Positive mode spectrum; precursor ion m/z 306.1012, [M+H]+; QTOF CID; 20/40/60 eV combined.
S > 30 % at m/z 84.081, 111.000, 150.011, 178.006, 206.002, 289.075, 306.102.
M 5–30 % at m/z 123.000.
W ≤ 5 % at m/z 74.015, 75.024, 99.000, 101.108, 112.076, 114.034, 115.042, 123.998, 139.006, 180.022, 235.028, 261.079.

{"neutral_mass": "305.0931", "formula": "C15H16ClN3O2", "fragments": "289.075 C15H14ClN2O2+; 206.002 C10H5ClNO2+; 178.006 C9H5ClNO+; 150.011 C8H5ClN+; 114.034 C8H4N+; 111.000 C6H4Cl+; 84.081 C5H10N+; 75.024 C6H3+", "rdbe": "9", "smiles": "O=C(c1conc1-c1ccc(Cl)cc1)N1CCCC(N)C1"}
